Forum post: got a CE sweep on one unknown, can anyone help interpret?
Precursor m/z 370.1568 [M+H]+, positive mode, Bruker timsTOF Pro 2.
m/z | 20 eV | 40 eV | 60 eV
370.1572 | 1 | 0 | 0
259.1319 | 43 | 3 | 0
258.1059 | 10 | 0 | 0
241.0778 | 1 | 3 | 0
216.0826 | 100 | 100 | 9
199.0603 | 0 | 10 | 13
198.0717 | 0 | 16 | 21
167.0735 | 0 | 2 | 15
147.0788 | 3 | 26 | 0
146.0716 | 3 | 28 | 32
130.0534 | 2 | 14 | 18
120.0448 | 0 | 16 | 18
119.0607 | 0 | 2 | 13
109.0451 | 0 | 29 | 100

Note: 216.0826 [C13H11FNO+] is the top peak at low CE, replaced by 109.0451 [C7H6F+] once the energy is high.
Question: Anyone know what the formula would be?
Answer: C20H20FN3O3
Question: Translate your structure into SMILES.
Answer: Fc1cccc(Oc2ccccc2NCc2noc(C3CCOCC3)n2)c1
